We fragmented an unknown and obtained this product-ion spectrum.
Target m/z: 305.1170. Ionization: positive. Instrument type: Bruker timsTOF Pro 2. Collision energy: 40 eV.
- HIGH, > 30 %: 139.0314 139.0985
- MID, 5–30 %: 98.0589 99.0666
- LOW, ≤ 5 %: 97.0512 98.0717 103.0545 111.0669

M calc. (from [M+H]+): 305.1170 - 1.0073 = 304.1097 Da
Searched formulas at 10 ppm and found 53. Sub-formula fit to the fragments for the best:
C10H14F2N6O3 +0.6 ppm, 100%
C12H20N2O5S +1.4 ppm, 100%
C15H17ClN4O +2.1 ppm, 100%
Coverage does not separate C15H17ClN4O from C10H14F2N6O3; the formula is C15H17ClN4O (+2.1 ppm, RDBE 9).
Product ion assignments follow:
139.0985 C6H11N4+, loss of C9H7ClO
139.0314 C8H8Cl+, loss of C7H10N4O
99.0666 C3H7N4+, loss of C12H11ClO
Interpreted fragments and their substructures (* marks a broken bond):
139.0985 *Nc1nnc(C)n1C1CC1
139.0314 *Cc1cccc(C)c1Cl
99.0666 *Nc1nnc(C)n1*
Everything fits Cc1cccc(CC(=O)Nc2nnc(C)n2C2CC2)c1Cl, a C15H17ClN4O molecule.
